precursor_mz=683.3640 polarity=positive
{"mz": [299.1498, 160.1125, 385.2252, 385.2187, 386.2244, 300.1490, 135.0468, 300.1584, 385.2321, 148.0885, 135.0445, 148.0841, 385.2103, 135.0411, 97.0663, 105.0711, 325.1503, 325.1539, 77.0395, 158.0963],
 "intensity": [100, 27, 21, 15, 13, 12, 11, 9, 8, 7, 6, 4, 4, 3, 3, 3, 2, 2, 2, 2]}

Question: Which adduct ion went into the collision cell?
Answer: [2M+H]+
Question: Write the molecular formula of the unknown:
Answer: C16H27N3O3S
Question: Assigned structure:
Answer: CCN(CC(=O)N(C)C)C(=O)C1CSCN1C(=O)C1CCCC1
Question: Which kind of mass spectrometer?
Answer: Bruker timsTOF Pro 2
Question: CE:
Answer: 20/40/60 eV combined
Question: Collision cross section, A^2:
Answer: 248.3
